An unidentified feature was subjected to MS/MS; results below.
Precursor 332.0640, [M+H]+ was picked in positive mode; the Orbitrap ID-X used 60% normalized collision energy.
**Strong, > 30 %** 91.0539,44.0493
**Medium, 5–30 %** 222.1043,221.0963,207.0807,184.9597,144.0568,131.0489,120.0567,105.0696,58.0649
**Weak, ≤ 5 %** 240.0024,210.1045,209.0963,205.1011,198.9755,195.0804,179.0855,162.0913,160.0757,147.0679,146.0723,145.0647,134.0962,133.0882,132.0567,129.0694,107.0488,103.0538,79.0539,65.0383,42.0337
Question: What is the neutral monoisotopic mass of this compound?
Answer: 331.0572
Question: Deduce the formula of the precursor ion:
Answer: C17H19BrNO+
Question: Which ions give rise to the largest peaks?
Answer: 207.0807 C15H11O+, 144.0568 C10H8O+, 120.0567 C8H8O+, 91.0539 C7H7+, 44.0493 C2H6N+
Question: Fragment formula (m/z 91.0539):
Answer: C7H7+
Question: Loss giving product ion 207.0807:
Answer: C2H8BrN
Question: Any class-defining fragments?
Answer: 91.0539 = benzyl/tropylium
Question: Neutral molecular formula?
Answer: C17H18BrNO
Question: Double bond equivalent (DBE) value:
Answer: 9
Question: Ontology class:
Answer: Organoheterocyclic compounds / Benzazepines
Question: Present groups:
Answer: phenol, tertiary amine, benzene ring, aryl bromide
Question: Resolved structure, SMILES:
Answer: CN1CCc2cc(Br)c(O)cc2C(c2ccccc2)C1
